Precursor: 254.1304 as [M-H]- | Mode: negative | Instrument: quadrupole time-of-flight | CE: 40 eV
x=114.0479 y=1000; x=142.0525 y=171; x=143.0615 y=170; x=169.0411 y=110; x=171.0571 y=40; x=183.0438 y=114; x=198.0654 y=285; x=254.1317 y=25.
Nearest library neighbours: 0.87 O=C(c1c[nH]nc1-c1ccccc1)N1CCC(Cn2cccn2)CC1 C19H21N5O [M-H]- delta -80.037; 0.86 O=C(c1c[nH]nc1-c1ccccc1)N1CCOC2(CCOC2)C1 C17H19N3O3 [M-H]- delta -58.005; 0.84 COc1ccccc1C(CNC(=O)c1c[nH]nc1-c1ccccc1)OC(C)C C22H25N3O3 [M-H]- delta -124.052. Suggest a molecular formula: C15H17N3O. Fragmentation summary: 183.0438 C10H5N3O-, 171.0571 C10H7N2O-, 169.0411 C10H5N2O-, 143.0615 C9H7N2-, 142.0525 C9H6N2-. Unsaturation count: 9. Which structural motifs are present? amide; benzene ring; pyrazole. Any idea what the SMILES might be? c1ccccc1-c1n[nH]cc1C(=O)N(C)CC1CC1. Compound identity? N-(cyclopropylmethyl)-N-methyl-3-phenyl-1H-pyrazole-4-carboxamide.
